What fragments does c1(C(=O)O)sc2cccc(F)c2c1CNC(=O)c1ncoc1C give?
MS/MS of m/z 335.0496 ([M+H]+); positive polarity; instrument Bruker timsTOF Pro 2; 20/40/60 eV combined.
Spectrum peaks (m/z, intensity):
moz = [89.039, 109.046, 110.025, 133.011, 153.018, 161.006, 165.017, 181.012, 189.002, 209.007, 211.005, 317.040, 335.050]
intensity = [4, 27, 14, 5, 23, 4, 7, 6, 3, 100, 6, 5, 3]
CCS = 167.3
